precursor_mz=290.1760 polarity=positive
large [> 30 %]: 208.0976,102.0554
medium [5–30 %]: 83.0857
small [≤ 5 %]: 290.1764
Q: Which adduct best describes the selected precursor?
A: [M+H]+
Q: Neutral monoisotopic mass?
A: 289.1678
Q: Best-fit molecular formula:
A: C17H23NO3
Q: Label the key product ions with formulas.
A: 208.0976 C11H14NO3+, 102.0554 C4H8NO2+, 83.0857 C6H11+
Q: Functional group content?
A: amide; benzene ring
Q: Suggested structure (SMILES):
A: O=C(COC1CCCCC1)N1CCOc2ccccc2C1
Q: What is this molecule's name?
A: 2-(cyclohexyloxy)-1-(2,3,4,5-tetrahydro-1,4-benzoxazepin-4-yl)ethan-1-one
Q: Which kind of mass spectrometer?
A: Bruker timsTOF Pro 2
Q: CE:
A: 20 eV
Q: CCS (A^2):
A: 170.8
